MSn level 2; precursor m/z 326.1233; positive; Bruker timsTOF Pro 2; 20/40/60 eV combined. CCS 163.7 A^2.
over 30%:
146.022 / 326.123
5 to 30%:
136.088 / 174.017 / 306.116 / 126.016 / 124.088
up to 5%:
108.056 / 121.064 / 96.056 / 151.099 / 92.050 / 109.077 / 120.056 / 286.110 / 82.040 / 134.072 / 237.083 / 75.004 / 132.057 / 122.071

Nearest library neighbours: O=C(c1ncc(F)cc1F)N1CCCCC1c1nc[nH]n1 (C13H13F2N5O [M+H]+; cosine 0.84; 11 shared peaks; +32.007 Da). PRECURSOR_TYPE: [M+H]+. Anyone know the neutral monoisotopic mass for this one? 325.1150. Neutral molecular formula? C14H14F3N5O. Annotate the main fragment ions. 306.116 C14H14F2N5O+, 174.017 C7H3F3NO+, 146.022 C6H3F3N+. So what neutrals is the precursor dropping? FH (hydrogen fluoride) to 306.116. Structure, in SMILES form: c1nnc(C2CCCN(C(=O)c3ncccc3C(F)(F)F)C2)[nH]1.
